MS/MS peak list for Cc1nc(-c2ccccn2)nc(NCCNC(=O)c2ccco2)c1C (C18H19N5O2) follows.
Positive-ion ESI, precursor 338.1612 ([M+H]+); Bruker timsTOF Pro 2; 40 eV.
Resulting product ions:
338.162 9
227.130 30
201.114 100
184.088 14
143.061 5
138.056 43
105.045 4
95.013 37
Collision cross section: 183.0
